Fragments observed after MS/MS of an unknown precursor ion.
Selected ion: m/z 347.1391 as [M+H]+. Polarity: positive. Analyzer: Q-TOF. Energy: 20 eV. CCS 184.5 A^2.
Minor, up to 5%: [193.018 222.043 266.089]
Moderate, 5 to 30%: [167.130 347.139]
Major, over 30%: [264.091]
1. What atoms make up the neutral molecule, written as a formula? C16H19ClN6O
2. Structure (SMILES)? CCCN(Cc1nnc(-c2ccccc2Cl)o1)Cc1nncn1C
